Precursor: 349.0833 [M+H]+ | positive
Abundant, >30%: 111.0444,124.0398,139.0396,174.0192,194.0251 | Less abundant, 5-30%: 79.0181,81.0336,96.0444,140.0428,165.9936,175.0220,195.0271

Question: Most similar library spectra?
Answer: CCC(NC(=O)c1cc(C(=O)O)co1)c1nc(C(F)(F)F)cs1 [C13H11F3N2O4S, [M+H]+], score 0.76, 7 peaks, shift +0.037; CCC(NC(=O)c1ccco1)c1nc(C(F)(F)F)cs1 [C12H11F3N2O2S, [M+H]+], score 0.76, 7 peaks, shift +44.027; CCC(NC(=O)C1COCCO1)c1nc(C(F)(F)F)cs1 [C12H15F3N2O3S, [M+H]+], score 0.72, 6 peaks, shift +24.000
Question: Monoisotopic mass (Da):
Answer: 348.0755
Question: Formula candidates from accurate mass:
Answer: C14H13ClF4N4 (-1.3 ppm), C14H15F3N2O3S (+1.4 ppm), C12H18ClN4O4P (+1.7 ppm), C19H12N2O5 (+4.0 ppm), C12H9FN8O4 (+8.5 ppm); 116 CHNOPSFCl formulas within 10 ppm
Question: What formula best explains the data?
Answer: C14H15F3N2O3S
Question: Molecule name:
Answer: 5-(methoxymethyl)-N-{1-[4-(trifluoromethyl)-1,3-thiazol-2-yl]propyl}furan-2-carboxamide
Question: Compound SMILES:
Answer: CCC(NC(=O)c1ccc(COC)o1)c1nc(C(F)(F)F)cs1
Question: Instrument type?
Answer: Bruker timsTOF Pro 2
Question: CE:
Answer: 40 eV
Question: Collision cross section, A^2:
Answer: 175.1
